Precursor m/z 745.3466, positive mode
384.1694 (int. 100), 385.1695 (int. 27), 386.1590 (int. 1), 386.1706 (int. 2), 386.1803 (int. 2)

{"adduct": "[2M+Na]+", "formula": "C22H23N3O2", "fragments": "384.1694 C22H23N3NaO2+", "instrument": "Bruker timsTOF Pro 2", "collision_energy": "20 eV", "ccs": "274.1"}
